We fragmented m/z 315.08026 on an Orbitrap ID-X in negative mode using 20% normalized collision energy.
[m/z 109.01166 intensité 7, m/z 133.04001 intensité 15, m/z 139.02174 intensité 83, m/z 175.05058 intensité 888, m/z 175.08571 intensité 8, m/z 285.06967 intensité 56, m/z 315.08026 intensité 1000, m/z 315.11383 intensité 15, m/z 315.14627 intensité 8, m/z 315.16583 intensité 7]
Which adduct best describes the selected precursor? [M-H]-. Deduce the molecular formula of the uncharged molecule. C16H16N2O3S. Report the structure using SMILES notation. CC(=O)Nc1cccc(NC(=O)c2cc3c(s2)CCOC3)c1.
